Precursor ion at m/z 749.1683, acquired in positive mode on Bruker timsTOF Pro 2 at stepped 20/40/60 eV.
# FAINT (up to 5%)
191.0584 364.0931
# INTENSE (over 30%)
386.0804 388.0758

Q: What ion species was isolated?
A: [2M+Na]+
Q: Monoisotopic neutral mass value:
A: 363.0898
Q: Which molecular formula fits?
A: C16H15ClFN5O2
Q: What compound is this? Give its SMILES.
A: CN(Cc1c(F)cccc1Cl)C(=O)Cn1cnc2c(cnn2C)c1=O
